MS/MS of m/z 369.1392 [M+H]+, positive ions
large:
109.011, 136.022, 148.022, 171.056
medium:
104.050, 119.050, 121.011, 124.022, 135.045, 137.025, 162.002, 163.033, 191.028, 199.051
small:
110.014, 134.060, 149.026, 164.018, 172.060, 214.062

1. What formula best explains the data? C19H20N4O2S
2. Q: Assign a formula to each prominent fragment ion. 199.051 C11H7N2O2+, 171.056 C10H7N2O+, 136.022 C7H6NS+, 121.011 C7H5S+, 109.011 C6H5S+
3. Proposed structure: n1c(-c2ccc(OC)cc2)oc(NCC(c2cccs2)N(C)C)c1C#N
4. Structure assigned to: 5-{[2-(dimethylamino)-2-(thiophen-2-yl)ethyl]amino}-2-(4-methoxyphenyl)-1,3-oxazole-4-carbonitrile
5. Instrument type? Bruker timsTOF Pro 2
6. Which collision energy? 40 eV
7. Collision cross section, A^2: 193.2
